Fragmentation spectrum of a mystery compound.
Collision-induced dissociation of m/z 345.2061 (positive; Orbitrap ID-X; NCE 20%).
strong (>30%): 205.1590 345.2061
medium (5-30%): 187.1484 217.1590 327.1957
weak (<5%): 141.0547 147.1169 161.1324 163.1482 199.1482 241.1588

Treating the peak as [M+H]+ leaves a neutral of 345.2061 - 1.0073 = 344.1988 Da.
The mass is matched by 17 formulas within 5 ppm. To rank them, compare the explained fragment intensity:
C21H28O4 +0.2 ppm, 100%
C19H30F2OS +0.8 ppm, 96%
C11H26F2N6O4 +1.3 ppm, 95%
Top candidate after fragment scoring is C21H28O4 at +0.2 ppm with RDBE 8.
Taking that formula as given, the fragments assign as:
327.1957 C21H27O3+, loss of water (H2O)
217.1590 C15H21O+, loss of C6H8O3
205.1590 C14H21O+, loss of C7H8O3
187.1484 C14H19+, loss of C7H10O4
Bond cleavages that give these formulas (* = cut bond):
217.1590 *CC1C(*)(C)CCC2C(C)(C)C=CC(=O)C21C
205.1590 *C1C(*)(C)CCC2C(C)(C)C=CC(=O)C21C
Answer: C21H28O4, CC1CC(=O)C2=C(O1)OC1(C)CCC3C(C)(C)C=CC(=O)C3(C)C1C2
State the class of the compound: Naphthopyrans
